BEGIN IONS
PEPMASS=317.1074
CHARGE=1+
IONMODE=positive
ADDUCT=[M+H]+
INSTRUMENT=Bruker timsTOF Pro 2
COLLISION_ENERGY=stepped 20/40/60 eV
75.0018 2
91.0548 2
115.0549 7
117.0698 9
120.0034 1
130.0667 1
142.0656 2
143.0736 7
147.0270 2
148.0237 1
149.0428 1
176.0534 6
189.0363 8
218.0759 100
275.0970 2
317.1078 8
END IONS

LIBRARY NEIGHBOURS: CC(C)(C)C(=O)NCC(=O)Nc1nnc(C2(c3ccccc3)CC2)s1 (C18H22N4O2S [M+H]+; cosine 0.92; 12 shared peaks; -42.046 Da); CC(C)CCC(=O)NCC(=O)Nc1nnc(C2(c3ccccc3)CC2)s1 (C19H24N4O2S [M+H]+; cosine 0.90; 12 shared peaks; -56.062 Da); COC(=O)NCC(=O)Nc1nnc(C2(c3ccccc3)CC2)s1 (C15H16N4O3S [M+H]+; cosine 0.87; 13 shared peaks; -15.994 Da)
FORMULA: C15H16N4O2S
FRAGMENTS: 218.0759 C11H12N3S+, 117.0698 C9H9+, 115.0549 C9H7+
SMILES: N(CC(=O)Nc1nnc(C2(c3ccccc3)CC2)s1)C(C)=O
NAME: 2-acetamido-N-[5-(1-phenylcyclopropyl)-1,3,4-thiadiazol-2-yl]acetamide
